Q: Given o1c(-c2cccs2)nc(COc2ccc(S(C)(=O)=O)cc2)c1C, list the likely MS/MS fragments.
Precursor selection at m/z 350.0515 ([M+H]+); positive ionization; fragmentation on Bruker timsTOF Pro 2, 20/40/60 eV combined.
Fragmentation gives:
abundant (>30%): [110.006	178.033 [C9H8NOS+]]
less abundant (5-30%): [180.030]
low abundance (<5%): [112.002	350.052 [C16H16NO4S2+]]
